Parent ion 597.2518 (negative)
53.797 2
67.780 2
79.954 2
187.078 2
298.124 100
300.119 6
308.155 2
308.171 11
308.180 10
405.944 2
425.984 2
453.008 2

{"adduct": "[2M-H]-", "formula": "C13H21N3O3S", "smiles": "Cc1cc(NC(=O)C(N)C(C)(C)C)cc(S(N)(=O)=O)c1", "instrument": "Bruker timsTOF Pro 2", "collision_energy": "20 eV", "ccs": "287.5"}
